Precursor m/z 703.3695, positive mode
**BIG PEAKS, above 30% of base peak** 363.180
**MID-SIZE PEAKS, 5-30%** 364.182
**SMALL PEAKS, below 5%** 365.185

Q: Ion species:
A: [2M+Na]+
Q: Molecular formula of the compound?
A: C19H24N4O2
Q: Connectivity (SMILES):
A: c1(-c2ccccc2)cnc(N2CCCC(O)(CC(=O)N(C)C)C2)cn1
Q: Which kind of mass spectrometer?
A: Bruker timsTOF Pro 2
Q: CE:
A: 20/40/60 eV combined
Q: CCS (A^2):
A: 256.2
